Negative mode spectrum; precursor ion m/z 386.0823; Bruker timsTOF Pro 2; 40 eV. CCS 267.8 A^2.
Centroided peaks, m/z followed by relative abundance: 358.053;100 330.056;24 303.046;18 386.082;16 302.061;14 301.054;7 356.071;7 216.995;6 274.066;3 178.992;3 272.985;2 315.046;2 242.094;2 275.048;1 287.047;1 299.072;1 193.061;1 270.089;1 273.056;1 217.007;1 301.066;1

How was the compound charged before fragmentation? [M-H]-
What's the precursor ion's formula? C18H16N3O5S-
Peak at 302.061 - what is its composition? C14H12N3O3S-
Which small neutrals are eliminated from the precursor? C2H4 (ethylene) to 358.053, CH2O (formaldehyde) to 356.071
Top-ranked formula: C18H17N3O5S
Substructure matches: amide; benzene ring; thiazole
2D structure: O=C(Nc1nc2cc3c(cc2s1)OCCO3)c1coc(C2CCOCC2)n1
